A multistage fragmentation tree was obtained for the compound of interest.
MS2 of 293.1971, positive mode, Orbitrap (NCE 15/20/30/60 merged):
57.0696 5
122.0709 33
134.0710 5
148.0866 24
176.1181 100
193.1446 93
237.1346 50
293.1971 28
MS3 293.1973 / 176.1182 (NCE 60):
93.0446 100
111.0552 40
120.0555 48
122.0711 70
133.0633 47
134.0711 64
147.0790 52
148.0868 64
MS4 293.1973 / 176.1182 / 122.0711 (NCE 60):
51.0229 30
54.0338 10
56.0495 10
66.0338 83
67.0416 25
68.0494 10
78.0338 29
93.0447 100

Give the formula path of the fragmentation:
C15H25N4O2+, minus C5H11NO2 gives C10H14N3+, minus C4H6 gives C6H8N3+
{"adduct": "[M+H]+", "formula": "C15H24N4O2", "smiles": "CC(C)(C)OC(=O)NC1CCCN(c2ncccc2N)C1"}
